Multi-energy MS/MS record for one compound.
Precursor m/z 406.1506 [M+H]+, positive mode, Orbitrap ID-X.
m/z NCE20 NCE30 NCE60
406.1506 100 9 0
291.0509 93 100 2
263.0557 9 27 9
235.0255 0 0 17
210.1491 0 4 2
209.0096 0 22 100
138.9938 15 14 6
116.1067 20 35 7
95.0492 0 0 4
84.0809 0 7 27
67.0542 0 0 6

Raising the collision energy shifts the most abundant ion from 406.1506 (C18H24ClF3N3O2+) to 209.0096 (C7H5ClF3N2+).
Interpreted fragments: 291.0509 C12H11ClF3N2O+, 263.0557 C11H11ClF3N2+, 235.0255 C9H7ClF3N2+, 209.0096 C7H5ClF3N2+, 116.1067 C6H14NO+, 84.0809 C5H10N+. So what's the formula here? C18H23ClF3N3O2. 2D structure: C(=O)(C1CCN(c2ncc(C(F)(F)F)cc2Cl)CC1)N1CCCC(OC)C1.
